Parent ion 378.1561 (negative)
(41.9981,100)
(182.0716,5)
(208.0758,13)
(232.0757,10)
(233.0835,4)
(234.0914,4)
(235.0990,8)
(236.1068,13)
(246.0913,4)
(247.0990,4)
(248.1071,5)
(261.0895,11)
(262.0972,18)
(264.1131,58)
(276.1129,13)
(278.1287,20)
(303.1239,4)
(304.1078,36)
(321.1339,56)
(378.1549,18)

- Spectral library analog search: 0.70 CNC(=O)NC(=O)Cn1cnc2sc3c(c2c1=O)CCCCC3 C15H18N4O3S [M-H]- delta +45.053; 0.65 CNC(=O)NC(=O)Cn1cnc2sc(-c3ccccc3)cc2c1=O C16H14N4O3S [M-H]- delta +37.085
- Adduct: [M-H]-
- Possible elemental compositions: C17H25ClF3N3O (-1.2 ppm), C17H27F2NO4S (+1.3 ppm), C20H21N5O3 (-2.8 ppm), C19H29Cl2F2N (-3.0 ppm); 39 CHNOPSFCl formulas within 5 ppm
- Assigned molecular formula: C20H21N5O3
- Fragment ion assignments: 321.1339 C18H17N4O2-, 264.1131 C16H14N3O-, 41.9981 CNO-
- Best-matching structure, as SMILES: CNC(=O)NC(=O)Cn1c2c(c(=O)n3nc(-c4cccc(C)c4)cc13)CCC2
- Which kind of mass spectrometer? Orbitrap ID-X, MSn scans merged into one pseudo-MS2
- Energy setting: merged NCE 20/30/40/60
